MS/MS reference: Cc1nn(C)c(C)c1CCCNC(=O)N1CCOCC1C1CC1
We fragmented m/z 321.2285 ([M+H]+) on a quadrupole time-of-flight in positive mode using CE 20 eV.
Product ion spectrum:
|m/z|intensidad|
|:---|:---|
|72.0447|2.8|
|86.0603|2.1|
|124.0767|8.6|
|128.1080|27.4|
|154.0874|4.4|
|168.1501|4.5|
|194.1295|83.3|
|237.1716|34.8|
|321.2290|100.0|
Collision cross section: 176.6
